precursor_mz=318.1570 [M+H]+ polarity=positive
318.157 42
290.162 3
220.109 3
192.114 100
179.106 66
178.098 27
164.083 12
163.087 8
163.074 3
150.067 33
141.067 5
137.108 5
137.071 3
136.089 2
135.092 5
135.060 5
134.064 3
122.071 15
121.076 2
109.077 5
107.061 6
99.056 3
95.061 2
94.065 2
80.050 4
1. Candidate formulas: C15H19N5O3 (+2.9 ppm), C10H25FN3O5P (-5.9 ppm), C12H20F5N3O (-9.2 ppm); 32 CHNOPSFCl formulas within 10 ppm
2. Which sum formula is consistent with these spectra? C15H19N5O3
3. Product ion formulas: 192.114 C10H14N3O+; 178.098 C9H12N3O+; 150.067 C7H8N3O+
4. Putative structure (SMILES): CCn1nc2c(cc1=O)CN(CC(=O)Nc1cc(C)on1)CC2
5. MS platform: Bruker timsTOF Pro 2
6. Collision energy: stepped 20/40/60 eV
7. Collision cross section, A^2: 180.6
